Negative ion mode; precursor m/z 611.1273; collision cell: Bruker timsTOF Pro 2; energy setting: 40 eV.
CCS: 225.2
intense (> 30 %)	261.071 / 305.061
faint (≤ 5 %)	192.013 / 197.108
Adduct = [2M-H]-
Formula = C14H14N2O4S
Rdbe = 9
Smiles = O=C(O)C1CCN(S(=O)(=O)c2cccc3cnccc23)C1
